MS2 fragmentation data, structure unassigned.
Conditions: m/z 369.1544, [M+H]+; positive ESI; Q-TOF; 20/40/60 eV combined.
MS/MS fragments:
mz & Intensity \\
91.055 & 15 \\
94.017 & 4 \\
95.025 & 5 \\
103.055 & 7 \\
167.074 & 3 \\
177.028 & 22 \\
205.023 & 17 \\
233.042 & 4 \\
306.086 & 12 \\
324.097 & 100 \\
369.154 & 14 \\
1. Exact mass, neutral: 368.1460
2. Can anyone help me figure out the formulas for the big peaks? 324.097 C15H13F3N3O2+; 205.023 C7H4F3N2O2+; 177.028 C6H4F3N2O+
3. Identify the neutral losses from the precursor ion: C2H7N (dimethylamine or ethylamine) to 324.097
4. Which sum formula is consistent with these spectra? C17H19F3N4O2
5. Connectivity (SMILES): CN(C)C(CNC(=O)c1ccc(OCC(F)(F)F)nn1)c1ccccc1
